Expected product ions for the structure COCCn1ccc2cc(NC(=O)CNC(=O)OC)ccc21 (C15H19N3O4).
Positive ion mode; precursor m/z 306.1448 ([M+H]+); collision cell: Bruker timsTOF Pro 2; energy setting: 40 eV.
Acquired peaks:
88.039 (0.44) = C3H6NO2+
129.057 (0.32) = C9H7N+
132.069 (0.52) = C8H8N2+
132.081 (0.14) = C9H10N+
142.066 (0.18) = C10H8N+
145.077 (0.16) = C9H9N2+
158.084 (0.21) = C10H10N2+
159.093 (0.88) = C10H11N2+
174.092 (0.41) = C11H12NO+
191.118 (1.00) = C11H15N2O+
Ion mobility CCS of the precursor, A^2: 174.8
